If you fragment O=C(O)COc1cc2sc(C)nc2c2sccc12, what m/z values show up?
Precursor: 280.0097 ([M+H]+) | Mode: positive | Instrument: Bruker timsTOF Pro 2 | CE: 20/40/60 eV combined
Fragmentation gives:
280.0105:999[C12H10NO3S2+] 220.9976:979[C10H7NOS2+] 151.9753:389 108.0033:125 219.9895:87[C10H6NOS2+] 191.9943:73[C9H6NS2+] 150.9675:60 177.9787:54[C8H4NS2+] 205.9735:54[C9H4NOS2+] 193.0015:47[C9H7NS2+] 160.0223:42 234.0050:26[C11H8NOS2+] 180.9777:22
Ion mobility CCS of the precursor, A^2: 158.8
